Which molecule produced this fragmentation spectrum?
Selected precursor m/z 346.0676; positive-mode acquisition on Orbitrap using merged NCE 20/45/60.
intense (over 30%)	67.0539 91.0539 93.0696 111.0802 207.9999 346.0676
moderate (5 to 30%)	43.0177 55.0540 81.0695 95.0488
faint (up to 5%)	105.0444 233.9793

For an [M+H]+ ion, the uncharged species has mass 346.0676 - 1.0073 = 345.0603 Da.
Accurate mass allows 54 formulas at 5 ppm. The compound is C16H15N3O2S2 (-0.7 ppm, 11 rings plus double bonds).
Working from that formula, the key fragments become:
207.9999 C8H6N3S2+, loss of C8H10O2
111.0802 C7H11O+, loss of C9H5N3OS2
93.0696 C7H9+, loss of C9H7N3O2S2
91.0539 C7H7+, loss of C9H9N3O2S2
67.0539 C5H7+, loss of C11H9N3O2S2
Conclusion: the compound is O=C(Nc1nc2ccc3scnc3c2s1)C1OCC2CCCC21, formula C16H15N3O2S2.
